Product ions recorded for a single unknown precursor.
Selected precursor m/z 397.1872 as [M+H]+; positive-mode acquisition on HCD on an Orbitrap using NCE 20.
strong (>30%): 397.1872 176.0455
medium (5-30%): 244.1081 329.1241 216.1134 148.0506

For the [M+H]+ case the neutral comes to 397.1872 - 1.0073 = 396.1799 Da.
5 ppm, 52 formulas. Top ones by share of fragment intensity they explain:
C11H28ClF3N8S +0.2 ppm, 100%
C21H24N4O4 +0.4 ppm, 100%
C14H24N10O2S -1.3 ppm, 100%
C16H25ClN8O2 +2.6 ppm, 100%
C15H25N8O3P +3.0 ppm, 100%
Tie-break: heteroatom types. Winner C21H24N4O4 (+0.4 ppm, RDBE 12); runner-up C14H24N10O2S needs more element kinds.
Product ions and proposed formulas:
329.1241 C16H17N4O4+, loss of C5H8
244.1081 C13H14N3O2+, loss of C8H11NO2
216.1134 C12H14N3O+, loss of C9H11NO3
176.0455 C8H6N3O2+, loss of C13H19NO2
148.0506 C7H6N3O+, loss of C14H19NO3
Candidate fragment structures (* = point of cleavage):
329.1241 *n1c(=O)n(CC(=O)Nc2cc(OC)ccc2OC)c2cccnc21
244.1081 *C(=O)Cn1c(=O)n(C2CCCC2)c2ncccc21
216.1134 *Cn1c(=O)n(C2CCCC2)c2ncccc21
176.0455 *C(=O)Cn1c(=O)n(*)c2ncccc21
Output: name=2-{3-CYCLOPENTYL-2-OXO-1H,2H,3H-IMIDAZO[4,5-B]PYRIDIN-1-YL}-N-(2,5-DIMETHOXYPHENYL)ACETAMIDE; formula=C21H24N4O4; smiles=c1cc(OC)cc(NC(=O)Cn2c(=O)n(C3CCCC3)c3ncccc32)c1OC
